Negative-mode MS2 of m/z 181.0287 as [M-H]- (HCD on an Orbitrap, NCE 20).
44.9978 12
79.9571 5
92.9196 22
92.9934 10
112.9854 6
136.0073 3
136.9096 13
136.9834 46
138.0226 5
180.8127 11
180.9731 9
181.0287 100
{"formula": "C4H10N2O4S"}
